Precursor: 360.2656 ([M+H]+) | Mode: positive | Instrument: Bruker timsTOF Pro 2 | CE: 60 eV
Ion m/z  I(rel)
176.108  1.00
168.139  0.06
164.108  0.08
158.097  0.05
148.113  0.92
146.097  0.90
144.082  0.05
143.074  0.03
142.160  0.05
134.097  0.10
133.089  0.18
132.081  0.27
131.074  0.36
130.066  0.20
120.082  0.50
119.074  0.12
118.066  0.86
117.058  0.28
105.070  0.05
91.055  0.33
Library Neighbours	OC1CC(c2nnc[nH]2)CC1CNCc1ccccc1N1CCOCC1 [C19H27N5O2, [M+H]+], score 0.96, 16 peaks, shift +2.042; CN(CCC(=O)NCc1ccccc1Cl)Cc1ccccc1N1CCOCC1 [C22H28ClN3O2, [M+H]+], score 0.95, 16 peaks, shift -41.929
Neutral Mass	359.2573
Formula	C21H33N3O2
Precursor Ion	C21H34N3O2+
Diagnostic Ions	91.055 = benzyl/tropylium
Smiles	CC(C)(C)C1CCN(C(=O)NCc2ccccc2N2CCOCC2)CC1
Name	4-tert-butyl-N-{[2-(morpholin-4-yl)phenyl]methyl}piperidine-1-carboxamide
